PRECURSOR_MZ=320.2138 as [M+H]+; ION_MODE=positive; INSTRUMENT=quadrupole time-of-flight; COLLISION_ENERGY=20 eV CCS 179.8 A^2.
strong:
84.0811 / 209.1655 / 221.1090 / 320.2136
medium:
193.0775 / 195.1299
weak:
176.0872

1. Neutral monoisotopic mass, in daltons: 319.2060
2. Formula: C18H26FN3O
3. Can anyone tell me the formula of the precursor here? C18H27FN3O+
4. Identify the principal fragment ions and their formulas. 221.1090 C12H14FN2O+, 209.1655 C12H21N2O+, 84.0811 C5H10N+
5. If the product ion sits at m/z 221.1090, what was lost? C6H13N
6. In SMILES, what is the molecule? O=C(NCC1CCCC1)N1CCC(Nc2ccc(F)cc2)CC1
